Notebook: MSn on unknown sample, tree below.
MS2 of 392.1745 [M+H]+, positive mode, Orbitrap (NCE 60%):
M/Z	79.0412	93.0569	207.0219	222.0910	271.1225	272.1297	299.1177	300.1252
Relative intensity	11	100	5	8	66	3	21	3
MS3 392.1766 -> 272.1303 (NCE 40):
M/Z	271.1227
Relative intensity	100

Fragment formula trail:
C26H22N3O+ -(C7H6NO)-> C19H16N2+
What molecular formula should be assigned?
C26H21N3O
Molecule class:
Organoheterocyclic compounds / Indoles and derivatives
Elucidated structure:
O=C1N(c2ccccc2)c2ccccc2C1(Cc1ccncc1)Cc1ccncc1
Compound:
Linopirdine
